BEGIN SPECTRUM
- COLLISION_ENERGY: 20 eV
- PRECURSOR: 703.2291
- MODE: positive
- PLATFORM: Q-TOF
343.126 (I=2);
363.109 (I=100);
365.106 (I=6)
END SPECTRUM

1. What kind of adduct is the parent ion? [2M+Na]+
2. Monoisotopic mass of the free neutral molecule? 340.1190
3. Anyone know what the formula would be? C16H21ClN2O4
4. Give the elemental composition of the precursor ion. C32H42Cl2N4NaO8+
